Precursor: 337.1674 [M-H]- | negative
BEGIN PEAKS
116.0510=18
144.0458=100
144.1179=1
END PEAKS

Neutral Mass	338.1743
Candidate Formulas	C19H22N4O2 (+1.2 ppm), C14H25F3N4S (-1.6 ppm), C11H23F5N4O2 (+1.7 ppm), C15H30O6S (-4.8 ppm), C17H32Cl2O2 (-9.6 ppm); 39 CHNOPSFCl formulas within 10 ppm
Formula	C19H22N4O2
Precursor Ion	C19H21N4O2-
Fragments	144.0458 C9H6NO-, 116.0510 C8H6N-
Smiles	c1cc(OCC(=O)Nc2cc(C)nn2C(C)(C)C)cc2cccnc12
Instrument	Bruker timsTOF Pro 2
Collision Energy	60 eV
Ccs	186.9
